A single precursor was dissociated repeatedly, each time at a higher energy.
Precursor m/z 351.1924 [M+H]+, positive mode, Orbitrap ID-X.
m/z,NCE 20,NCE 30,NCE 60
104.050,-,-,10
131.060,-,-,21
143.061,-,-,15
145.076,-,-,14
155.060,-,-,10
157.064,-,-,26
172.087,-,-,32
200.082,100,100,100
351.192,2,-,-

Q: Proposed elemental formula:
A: C19H22N6O
Q: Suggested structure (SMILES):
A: Cn1ccc(Nc2ccc(C(=O)N3CCC(c4ncc[nH]4)CC3)cc2)n1
